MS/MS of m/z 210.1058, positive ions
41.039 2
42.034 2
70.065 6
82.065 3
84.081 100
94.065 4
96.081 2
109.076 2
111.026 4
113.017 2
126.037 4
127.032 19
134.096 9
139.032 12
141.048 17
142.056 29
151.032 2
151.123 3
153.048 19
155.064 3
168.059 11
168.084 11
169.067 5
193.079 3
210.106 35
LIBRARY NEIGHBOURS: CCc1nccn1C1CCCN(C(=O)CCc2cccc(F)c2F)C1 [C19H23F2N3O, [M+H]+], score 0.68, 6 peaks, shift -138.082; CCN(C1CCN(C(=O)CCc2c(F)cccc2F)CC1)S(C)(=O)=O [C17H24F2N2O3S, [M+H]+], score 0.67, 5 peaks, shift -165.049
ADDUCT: [M+H]+
NEUTRAL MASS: 209.0987
FORMULA: C10H15N3S
SMILES: C=CCN1CCc2nc(N)sc2CC1
NAME: Talipexole
INSTRUMENT: Orbitrap ID-X
COLLISION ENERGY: NCE 30
